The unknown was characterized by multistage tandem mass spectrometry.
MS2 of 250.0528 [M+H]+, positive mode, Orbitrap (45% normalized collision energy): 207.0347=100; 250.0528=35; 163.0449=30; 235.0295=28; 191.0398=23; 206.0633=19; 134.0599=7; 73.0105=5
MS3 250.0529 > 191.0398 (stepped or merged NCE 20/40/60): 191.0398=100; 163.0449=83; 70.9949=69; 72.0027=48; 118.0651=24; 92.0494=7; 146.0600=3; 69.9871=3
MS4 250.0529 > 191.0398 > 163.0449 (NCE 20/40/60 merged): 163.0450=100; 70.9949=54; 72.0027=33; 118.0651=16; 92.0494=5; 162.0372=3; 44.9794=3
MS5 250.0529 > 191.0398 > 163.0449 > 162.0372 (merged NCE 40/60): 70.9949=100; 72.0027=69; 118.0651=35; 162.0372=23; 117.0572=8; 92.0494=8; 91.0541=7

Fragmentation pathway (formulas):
C12H12NO3S+ -(C2H3O2)-> C10H9NOS+ -(CO)-> C9H9NS+ -(H)-> C9H8NS+
Question: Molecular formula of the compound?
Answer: C12H11NO3S
Question: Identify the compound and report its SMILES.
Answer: Cc1nc(-c2cccc(OC)c2)sc1C(=O)O
